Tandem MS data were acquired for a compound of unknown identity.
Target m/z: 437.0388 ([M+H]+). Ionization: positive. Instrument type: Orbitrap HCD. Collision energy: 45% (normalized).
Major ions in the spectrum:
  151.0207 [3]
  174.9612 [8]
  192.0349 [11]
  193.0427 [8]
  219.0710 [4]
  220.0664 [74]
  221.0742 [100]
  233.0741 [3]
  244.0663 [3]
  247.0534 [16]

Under [M+H]+, neutral M equals 437.0388 - 1.0073 = 436.0315 Da.
Formula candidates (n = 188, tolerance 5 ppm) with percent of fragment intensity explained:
C14H15Cl2F5N4S +0.1 ppm, 100%
C18H19Cl2FO5S +0.2 ppm, 100%
C17H10F6N2O3S -0.2 ppm, 100%
C18H17N2O5PS2 -0.3 ppm, 100%
C19H17ClN2O4S2 -0.7 ppm, 100%
Explained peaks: C19H17ClN2O4S2 ties C14H15Cl2F5N4S. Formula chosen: C19H17ClN2O4S2 (-0.7 ppm, RDBE 12).
Interpreting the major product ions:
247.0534 C12H11N2O2S+, loss of C7H7ClO2S
221.0742 C11H13N2OS+, loss of C8H5ClO3S
220.0664 C11H12N2OS+, loss of C8H6ClO3S
192.0349 C9H8N2OS+, loss of C10H10ClO3S
174.9612 C6H4ClO2S+, loss of C13H14N2O2S
Explained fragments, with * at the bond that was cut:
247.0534 *C(=O)Nc1nc(-c2ccc(OCC)cc2)cs1
221.0742 *Nc1nc(-c2ccc(OCC)cc2)cs1
220.0664 *Nc1nc(-c2ccc(OCC)cc2)cs1
192.0349 *Nc1nc(-c2ccc(O*)cc2)cs1
The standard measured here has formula C19H17ClN2O4S2 and structure CCOc1ccc(-c2csc(NC(=O)CS(=O)(=O)c3ccc(Cl)cc3)n2)cc1.
